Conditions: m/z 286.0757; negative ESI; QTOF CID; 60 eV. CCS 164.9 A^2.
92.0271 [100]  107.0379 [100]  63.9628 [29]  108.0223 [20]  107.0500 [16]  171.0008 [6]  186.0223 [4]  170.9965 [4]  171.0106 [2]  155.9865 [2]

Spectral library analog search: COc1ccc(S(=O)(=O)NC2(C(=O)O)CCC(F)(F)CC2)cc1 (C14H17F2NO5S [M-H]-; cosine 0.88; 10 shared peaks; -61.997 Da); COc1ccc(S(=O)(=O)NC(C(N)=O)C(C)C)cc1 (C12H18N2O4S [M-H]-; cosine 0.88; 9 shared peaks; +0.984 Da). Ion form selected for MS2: [M-H]-. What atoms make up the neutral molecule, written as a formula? C12H17NO5S. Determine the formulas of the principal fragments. 186.0223 C7H8NO3S-, 171.0008 C6H5NO3S-, 107.0500 C7H7O-, 92.0271 C6H4O-, 63.9628 O2S-. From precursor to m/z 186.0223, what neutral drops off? C5H8O2. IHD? 5. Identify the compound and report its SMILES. C(C)(C)C(NS(=O)(=O)c1ccc(OC)cc1)C(=O)O.
